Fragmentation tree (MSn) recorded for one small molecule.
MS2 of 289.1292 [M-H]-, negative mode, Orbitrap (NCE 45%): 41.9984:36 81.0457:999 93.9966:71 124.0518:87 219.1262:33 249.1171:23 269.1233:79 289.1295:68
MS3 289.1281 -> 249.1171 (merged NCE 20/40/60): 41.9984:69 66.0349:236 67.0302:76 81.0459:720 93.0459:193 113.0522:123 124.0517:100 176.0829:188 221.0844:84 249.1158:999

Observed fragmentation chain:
C12H16F3N4O- -(F2H2)-> C12H14FN4O-
MolecularFormula: C12H17F3N4O. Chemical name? 2-methyl-N-[1-(2,2,2-trifluoroethyl)piperidin-4-yl]-1H-imidazole-4-carboxamide. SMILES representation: Cc1ncc(C(=O)NC2CCN(CC(F)(F)F)CC2)[nH]1.
